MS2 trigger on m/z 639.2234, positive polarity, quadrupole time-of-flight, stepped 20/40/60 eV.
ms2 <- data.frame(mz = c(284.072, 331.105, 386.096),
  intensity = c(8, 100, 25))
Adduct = [2M+Na]+
Formula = C18H16N2O3
Rdbe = 12
